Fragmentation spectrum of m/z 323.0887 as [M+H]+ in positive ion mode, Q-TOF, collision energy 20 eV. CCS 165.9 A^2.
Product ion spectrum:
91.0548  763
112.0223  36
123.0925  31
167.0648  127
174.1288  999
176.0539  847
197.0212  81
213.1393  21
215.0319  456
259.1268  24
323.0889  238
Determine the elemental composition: C15H18N2O2S2. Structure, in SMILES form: O=S(=O)(Cc1ccccc1)N1CCCCC1c1nccs1. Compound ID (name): 1-phenylmethanesulfonyl-2-(1,3-thiazol-2-yl)piperidine.
